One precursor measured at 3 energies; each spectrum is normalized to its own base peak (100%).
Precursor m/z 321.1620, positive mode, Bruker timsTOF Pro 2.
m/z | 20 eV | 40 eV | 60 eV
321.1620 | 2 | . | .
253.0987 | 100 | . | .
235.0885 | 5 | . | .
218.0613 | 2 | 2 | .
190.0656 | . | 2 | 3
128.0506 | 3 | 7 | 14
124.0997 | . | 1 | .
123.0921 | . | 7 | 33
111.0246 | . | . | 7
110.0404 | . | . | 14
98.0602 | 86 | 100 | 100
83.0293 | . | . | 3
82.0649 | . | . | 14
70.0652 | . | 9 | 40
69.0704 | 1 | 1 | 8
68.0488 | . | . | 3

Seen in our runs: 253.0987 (C12H14FN2O3+) tops the low-energy scan, 98.0602 (C5H8NO+) tops the high-energy scan.
Which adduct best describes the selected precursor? [M+H]+
Candidate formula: C17H21FN2O3
Structure, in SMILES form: O=C1CCCC(C(=O)Nc2ccc(F)cc2OC2CCCC2)N1
